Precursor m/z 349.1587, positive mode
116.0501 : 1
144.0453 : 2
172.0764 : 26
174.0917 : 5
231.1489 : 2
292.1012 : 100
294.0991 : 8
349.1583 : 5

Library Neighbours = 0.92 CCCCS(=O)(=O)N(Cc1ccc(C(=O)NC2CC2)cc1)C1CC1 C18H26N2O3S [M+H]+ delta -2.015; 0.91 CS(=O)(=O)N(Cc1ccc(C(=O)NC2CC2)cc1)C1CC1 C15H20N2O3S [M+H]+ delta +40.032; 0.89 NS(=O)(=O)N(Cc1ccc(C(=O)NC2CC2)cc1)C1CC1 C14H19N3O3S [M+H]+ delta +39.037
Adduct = [M+H]+
Formula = C18H24N2O3S
Fragments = 292.1012 C15H18NO3S+; 174.0917 C11H12NO+; 172.0764 C11H10NO+
Smiles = C1CC1N(Cc1ccc(C(=O)NC2CC2)cc1)S(=O)(=O)CC1CC1
Instrument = Bruker timsTOF Pro 2
Collision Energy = 20 eV
Ccs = 192.3
